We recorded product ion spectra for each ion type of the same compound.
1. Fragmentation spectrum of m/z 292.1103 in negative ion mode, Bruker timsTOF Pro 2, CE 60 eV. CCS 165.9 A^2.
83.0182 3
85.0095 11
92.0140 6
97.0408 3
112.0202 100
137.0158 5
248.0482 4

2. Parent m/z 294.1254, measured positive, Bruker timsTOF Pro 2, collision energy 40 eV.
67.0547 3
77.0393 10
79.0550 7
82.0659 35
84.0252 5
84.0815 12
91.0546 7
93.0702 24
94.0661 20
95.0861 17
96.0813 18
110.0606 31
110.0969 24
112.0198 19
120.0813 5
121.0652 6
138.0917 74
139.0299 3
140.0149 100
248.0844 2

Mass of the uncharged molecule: 293.1176 from 292.1103 as [M-H]-, 293.1181 from 294.1254 as [M+H]+.
{"formula": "C14H16FN3O3", "fragments": "from the [M+H]+ precursor, 140.0149 C6H3FNO2+; 138.0917 C8H12NO+; 110.0969 C7H12N+; 110.0606 C6H8NO+; 82.0659 C5H8N+", "smiles": "O=C1CCC(NC(=O)c2cc(F)cnc2O)C2(CCC2)N1"}
